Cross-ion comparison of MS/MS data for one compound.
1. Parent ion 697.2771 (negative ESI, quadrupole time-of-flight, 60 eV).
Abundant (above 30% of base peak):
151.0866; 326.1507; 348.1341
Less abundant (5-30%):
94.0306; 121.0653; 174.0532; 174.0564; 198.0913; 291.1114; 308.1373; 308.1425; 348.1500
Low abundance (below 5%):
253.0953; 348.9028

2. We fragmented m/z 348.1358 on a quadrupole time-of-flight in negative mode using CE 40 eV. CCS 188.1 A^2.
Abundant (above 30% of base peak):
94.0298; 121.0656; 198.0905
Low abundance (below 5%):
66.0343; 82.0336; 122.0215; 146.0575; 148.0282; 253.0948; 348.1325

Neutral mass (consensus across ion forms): 349.1422 from 697.2771 as [2M-H]-, 349.1431 from 348.1358 as [M-H]-
1. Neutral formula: C20H19N3O3
2. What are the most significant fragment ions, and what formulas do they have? from the [2M-H]- precursor, 348.1341 C20H18N3O3-; 198.0913 C13H12NO-; 121.0653 C8H9O-; 94.0306 C5H4NO-
3. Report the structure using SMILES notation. Cc1cccc(Oc2cc(CNC(=O)c3cc[nH]c(=O)c3)ccn2)c1C
4. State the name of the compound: N-{[2-(2,3-dimethylphenoxy)pyridin-4-yl]methyl}-2-oxo-1,2-dihydropyridine-4-carboxamide
